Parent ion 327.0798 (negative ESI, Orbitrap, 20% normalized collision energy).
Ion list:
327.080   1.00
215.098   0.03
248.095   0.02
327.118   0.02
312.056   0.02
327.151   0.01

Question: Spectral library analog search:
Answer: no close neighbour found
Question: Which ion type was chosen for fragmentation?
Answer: [M-H]-
Question: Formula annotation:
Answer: C17H16N2O3S
Question: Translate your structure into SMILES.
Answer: COc1ccc(S(=O)(=O)Nc2ccc(-n3cccc3)cc2)cc1
